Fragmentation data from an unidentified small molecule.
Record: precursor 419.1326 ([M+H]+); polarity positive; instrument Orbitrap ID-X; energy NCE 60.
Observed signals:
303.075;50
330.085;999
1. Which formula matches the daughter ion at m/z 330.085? C17H11F3N3O+
2. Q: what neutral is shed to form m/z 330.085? C3H7NO2
3. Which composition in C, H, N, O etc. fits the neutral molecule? C20H17F3N4O3
4. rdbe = 13
5. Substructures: amide, alcohol, aniline nitrogen, benzene ring, pyrimidine, trifluoromethyl
6. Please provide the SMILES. O=C(NCCO)c1cccc(-c2cc(Nc3ccc(OC(F)(F)F)cc3)ncn2)c1
7. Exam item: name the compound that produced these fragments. GNF-5
